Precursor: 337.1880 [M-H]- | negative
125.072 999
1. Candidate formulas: C16H26N4O4 (-0.4 ppm), C17H22N8 (-4.3 ppm), C15H29F2N2O2P (+5.3 ppm), C15H31ClN2O4 (-5.8 ppm); 26 CHNOPSFCl formulas within 10 ppm
2. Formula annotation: C16H26N4O4
3. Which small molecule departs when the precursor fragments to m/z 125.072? C10H16N2O3
4. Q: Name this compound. 3-{4-[(5-tert-butyl-1,2,4-oxadiazol-3-yl)methyl]piperazin-1-yl}oxolane-3-carboxylic acid
5. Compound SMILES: OC(=O)C1(N2CCN(Cc3noc(C(C)(C)C)n3)CC2)CCOC1
6. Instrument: Bruker timsTOF Pro 2
7. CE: 40 eV
8. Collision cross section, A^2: 181.0
